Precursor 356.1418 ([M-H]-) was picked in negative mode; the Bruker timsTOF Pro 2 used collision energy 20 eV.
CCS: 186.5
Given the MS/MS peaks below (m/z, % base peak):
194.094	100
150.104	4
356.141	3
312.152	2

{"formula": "C19H20FN3O3", "precursor_ion": "C19H19FN3O3-", "fragments": "194.094 C9H12N3O2-; 150.104 C8H12N3-", "smiles": "c1ccc(F)cc1C=CCC(=O)N1CCCCC1c1[nH]ncc1C(=O)O", "name": "5-{1-[4-(3-fluorophenyl)but-3-enoyl]piperidin-2-yl}-1H-pyrazole-4-carboxylic acid"}
